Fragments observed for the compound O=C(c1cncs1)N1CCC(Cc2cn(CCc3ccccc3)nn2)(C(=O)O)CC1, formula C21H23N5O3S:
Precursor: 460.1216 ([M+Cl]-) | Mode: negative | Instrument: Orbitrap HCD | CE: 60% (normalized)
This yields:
m/z 41.9981   2 (CNO-); 56.9800   30; 83.9909   100 (C3H2NS-); 91.0549   14 (C7H7-); 191.0934   4 (C9H11N4O-).
